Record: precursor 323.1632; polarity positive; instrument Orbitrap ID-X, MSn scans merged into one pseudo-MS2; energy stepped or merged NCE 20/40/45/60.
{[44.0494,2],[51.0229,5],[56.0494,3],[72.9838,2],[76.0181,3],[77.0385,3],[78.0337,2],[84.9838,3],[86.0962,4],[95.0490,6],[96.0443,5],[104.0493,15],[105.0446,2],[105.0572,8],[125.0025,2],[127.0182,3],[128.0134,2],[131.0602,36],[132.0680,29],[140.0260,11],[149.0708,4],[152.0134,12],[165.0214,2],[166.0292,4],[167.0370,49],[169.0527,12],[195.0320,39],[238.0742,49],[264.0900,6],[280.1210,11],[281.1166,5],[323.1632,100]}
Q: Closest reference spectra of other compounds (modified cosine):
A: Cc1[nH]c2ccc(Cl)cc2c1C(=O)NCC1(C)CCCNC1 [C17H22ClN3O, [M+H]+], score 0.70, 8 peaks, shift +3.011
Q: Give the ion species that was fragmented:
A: [M+H]+
Q: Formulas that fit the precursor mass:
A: C15H23N4O2P (+0.2 ppm), C16H23ClN4O (-0.4 ppm), C14H19FN6O2 (+1.8 ppm), C14H27O6P (+4.3 ppm), C9H20ClFN10 (+4.4 ppm); 19 CHNOPSFCl formulas within 5 ppm
Q: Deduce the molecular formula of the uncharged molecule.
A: C16H23ClN4O
Q: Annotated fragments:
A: 238.0742 C11H13ClN3O+, 195.0320 C9H8ClN2O+, 167.0370 C8H8ClN2+, 132.0680 C8H8N2+, 131.0602 C8H7N2+
Q: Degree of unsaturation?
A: 7
Q: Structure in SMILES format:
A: CC(C)N1CCN(C(=O)c2cc(NC3CC3)ncc2Cl)CC1
